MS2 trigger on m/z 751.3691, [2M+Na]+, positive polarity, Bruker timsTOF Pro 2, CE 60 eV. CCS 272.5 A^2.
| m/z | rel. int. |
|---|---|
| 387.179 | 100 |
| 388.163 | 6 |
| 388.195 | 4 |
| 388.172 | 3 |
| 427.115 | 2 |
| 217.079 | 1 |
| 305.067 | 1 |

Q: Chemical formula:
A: C21H24N4O2
Q: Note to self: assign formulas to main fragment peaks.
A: 387.179 C21H24N4NaO2+
